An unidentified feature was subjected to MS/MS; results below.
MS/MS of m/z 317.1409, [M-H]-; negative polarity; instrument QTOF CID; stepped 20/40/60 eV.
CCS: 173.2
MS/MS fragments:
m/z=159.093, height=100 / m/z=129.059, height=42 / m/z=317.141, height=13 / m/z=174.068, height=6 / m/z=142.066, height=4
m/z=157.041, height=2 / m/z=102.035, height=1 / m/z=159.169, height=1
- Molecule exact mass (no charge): 318.1481
- Precursor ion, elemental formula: C19H17N4O-
- From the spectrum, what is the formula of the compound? C19H18N4O
- Structure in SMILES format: c1(C#N)ccc(CNC(=O)NCCc2cccc3[nH]ccc23)cc1
